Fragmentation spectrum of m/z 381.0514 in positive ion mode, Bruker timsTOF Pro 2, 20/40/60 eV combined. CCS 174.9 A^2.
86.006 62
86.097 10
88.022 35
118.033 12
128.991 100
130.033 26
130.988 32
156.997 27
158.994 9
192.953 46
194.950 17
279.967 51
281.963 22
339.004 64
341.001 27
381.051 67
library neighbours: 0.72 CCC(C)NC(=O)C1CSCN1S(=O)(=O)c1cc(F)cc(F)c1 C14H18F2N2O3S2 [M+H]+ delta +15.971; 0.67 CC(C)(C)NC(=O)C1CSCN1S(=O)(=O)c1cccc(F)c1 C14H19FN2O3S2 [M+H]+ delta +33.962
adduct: [M+H]+
neutral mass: 380.0431
candidate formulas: C14H9F5N2O5 (+2.5 ppm), C14H18ClFN2O3S2 (+2.6 ppm), C19H9F5O3 (-8.1 ppm), C14H15F2O8P (-8.3 ppm), C12H9F5N6OS (-9.9 ppm); 202 CHNOPSFCl formulas within 10 ppm
formula: C14H18ClFN2O3S2
fragments: 339.004 C11H13ClFN2O3S2+; 279.967 C9H8ClFNO2S2+; 86.006 C3H4NS+
smiles: CC(C)N(C)C(=O)C1CSCN1S(=O)(=O)c1cc(F)ccc1Cl
